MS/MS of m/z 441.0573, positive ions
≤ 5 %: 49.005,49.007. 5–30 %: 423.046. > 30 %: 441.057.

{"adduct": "[M+H]+", "neutral_mass": "440.0499", "formula": "C18H12ClF3N4O4", "fragments": "423.046 C18H11ClF3N4O3+", "rdbe": "13", "class": "Organoheterocyclic compounds > Quinolines and derivatives > Quinoline carboxylic acids", "smiles": "Nc1nc(-n2cc(C(=O)O)c(=O)c3cc(F)c(N4CC(O)C4)c(Cl)c32)c(F)cc1F", "name": "Delafloxacin", "instrument": "Orbitrap ID-X", "collision_energy": "NCE 20%"}
